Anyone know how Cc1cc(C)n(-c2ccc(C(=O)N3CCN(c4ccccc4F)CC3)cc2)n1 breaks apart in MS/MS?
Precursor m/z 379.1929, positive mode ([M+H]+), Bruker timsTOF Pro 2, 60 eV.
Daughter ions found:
103.0550 39
122.0412 19 C7H5FN+
128.0593 15
130.0660 100
132.0701 16
138.0724 28 C8H9FN+
144.0816 19
156.0690 25
170.0841 18 C11H10N2+
171.0925 58
172.0993 38 C11H12N2+
199.0875 68 C12H11N2O+
Collision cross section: 205.9
